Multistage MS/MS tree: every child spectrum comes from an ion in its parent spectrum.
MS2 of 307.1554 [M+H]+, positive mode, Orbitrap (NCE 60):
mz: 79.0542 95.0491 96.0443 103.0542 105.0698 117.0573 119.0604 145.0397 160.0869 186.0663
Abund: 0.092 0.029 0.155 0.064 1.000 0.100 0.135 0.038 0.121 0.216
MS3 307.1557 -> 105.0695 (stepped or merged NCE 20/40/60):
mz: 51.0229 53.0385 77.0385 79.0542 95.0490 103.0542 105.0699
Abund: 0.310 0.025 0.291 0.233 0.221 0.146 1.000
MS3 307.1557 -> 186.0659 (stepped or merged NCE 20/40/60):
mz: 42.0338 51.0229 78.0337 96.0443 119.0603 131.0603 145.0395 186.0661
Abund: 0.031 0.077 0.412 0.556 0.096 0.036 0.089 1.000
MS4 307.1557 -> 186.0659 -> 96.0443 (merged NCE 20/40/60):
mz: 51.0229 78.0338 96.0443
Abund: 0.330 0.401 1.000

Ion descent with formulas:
C18H19N4O+ -(C10H10N4O)-> C8H9+
C18H19N4O+ -(C8H11N)-> C10H8N3O+
{"formula": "C18H18N4O", "smiles": "Cc1c(C(=O)NC(C)c2ccccc2)cnn1-c1ccccn1"}
